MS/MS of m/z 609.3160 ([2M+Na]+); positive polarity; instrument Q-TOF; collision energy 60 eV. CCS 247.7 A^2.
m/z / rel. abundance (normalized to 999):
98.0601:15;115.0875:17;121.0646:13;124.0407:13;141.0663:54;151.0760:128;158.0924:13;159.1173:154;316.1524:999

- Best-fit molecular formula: C16H23NO4
- Predicted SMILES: COc1ccc(CNC(=O)C2CCCOC2C)c(OC)c1
